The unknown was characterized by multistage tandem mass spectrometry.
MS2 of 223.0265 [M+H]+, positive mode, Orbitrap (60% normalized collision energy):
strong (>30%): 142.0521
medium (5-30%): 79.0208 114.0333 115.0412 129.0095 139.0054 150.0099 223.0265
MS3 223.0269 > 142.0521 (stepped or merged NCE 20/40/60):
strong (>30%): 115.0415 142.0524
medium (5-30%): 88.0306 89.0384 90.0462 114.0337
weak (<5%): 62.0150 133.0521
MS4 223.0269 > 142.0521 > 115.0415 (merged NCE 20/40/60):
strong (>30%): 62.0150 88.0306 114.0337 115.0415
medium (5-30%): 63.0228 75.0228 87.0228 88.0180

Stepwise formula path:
C10H8ClN2O2+ -(CH2ClO2)-> C9H6N2+ -(CHN)-> C8H5N+
formula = C10H7ClN2O2
smiles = O=C(O)c1ccn(-c2ccc(Cl)cc2)n1
